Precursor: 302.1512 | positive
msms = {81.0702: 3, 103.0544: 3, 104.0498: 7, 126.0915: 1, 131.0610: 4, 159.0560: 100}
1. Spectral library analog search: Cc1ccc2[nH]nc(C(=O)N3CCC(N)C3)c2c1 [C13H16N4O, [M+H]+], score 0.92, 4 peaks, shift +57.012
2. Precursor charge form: [M+H]+
3. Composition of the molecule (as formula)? C16H19N3O3
4. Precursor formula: C16H20N3O3+
5. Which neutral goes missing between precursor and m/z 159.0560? C7H13NO2
6. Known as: 4-(5-methyl-1H-indazole-3-amido)cyclohexane-1-carboxylic acid
7. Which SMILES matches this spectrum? Cc1ccc2[nH]nc(C(=O)NC3CCC(C(=O)O)CC3)c2c1
8. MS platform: Bruker timsTOF Pro 2
9. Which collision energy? 40 eV
10. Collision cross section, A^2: 261.9
